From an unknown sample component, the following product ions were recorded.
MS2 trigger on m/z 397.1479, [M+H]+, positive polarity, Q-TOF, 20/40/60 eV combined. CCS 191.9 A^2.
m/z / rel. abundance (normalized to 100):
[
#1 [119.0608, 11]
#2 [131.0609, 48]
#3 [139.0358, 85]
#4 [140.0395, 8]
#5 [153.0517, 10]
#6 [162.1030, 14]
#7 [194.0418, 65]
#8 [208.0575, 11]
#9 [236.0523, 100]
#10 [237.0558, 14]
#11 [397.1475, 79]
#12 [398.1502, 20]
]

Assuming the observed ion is [M+H]+, M is 397.1479 - 1.0073 = 396.1406 Da.
With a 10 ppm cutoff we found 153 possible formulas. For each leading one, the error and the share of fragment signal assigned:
C16H24N6O2S2 +1.0 ppm, 95%
C12H20F3N8O2P +1.8 ppm, 95%
C21H18F2N4O2 +2.1 ppm, 95%
C11H19F3N10OS -2.5 ppm, 95%
Coverage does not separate C21H18F2N4O2 from C16H24N6O2S2; the formula is C21H18F2N4O2 (+2.1 ppm, RDBE 14).
Subformula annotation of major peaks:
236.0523 C12H8F2NO2+, loss of C9H11N3
208.0575 C11H8F2NO+, loss of C10H11N3O
194.0418 C10H6F2NO+, loss of C11H13N3O
162.1030 C9H12N3+, loss of C12H7F2NO2
131.0609 C8H7N2+, loss of C13H12F2N2O2
119.0608 C7H7N2+, loss of C14H12F2N2O2
Annotated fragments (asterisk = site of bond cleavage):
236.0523 *C(=O)CCc1ncc(-c2c(F)cccc2F)o1
208.0575 *CCc1ncc(-c2c(F)cccc2F)o1
194.0418 *Cc1ncc(-c2c(F)cccc2F)o1
162.1030 *N(C)Cc1nc2ccccc2[nH]1
Hit: N-[(1H-1,3-benzodiazol-2-yl)methyl]-3-[5-(2,6-difluorophenyl)-1,3-oxazol-2-yl]-N-methylpropanamide, C21H18F2N4O2, c1cc(F)c(-c2cnc(CCC(=O)N(C)Cc3nc4ccccc4[nH]3)o2)c(F)c1
